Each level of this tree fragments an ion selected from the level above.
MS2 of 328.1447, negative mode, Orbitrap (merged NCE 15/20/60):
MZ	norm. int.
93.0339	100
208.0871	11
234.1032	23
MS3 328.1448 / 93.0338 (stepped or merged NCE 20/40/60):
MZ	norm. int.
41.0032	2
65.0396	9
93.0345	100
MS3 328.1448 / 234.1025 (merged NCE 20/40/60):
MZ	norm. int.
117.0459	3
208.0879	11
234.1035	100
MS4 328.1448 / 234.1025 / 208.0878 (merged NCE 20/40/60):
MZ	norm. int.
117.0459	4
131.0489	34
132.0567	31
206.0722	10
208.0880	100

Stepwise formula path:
C21H18N3O-, minus C15H13N3 gives C6H5O-
C21H18N3O-, minus C6H6O gives C15H12N3-, minus C2H2 gives C13H10N3-
Question: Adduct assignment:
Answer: [M-H]-
Question: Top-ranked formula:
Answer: C21H19N3O
Question: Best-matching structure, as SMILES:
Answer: c1ccc(Nc2nc3ccccc3n2CCOc2ccccc2)cc1
Question: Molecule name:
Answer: N-[1-(2-phenoxyethyl)-1H-benzimidazol-2-yl]-N-phenylamine
